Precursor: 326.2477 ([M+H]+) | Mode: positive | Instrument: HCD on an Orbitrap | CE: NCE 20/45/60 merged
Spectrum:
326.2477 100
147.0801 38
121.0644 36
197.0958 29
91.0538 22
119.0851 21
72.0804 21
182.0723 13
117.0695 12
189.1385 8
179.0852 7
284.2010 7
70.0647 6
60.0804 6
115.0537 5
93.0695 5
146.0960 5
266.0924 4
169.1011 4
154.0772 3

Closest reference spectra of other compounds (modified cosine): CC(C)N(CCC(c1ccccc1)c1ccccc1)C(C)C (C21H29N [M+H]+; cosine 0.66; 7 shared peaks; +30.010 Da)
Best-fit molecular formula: C22H31NO
Peak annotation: 197.0958 C14H13O+, 182.0723 C13H10O+, 147.0801 C10H11O+, 121.0644 C8H9O+, 119.0851 C9H11+, 117.0695 C9H9+, 91.0538 C7H7+, 72.0804 C4H10N+
State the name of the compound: tolterodine
Resolved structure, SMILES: Cc1ccc(O)c(C(CCN(C(C)C)C(C)C)c2ccccc2)c1
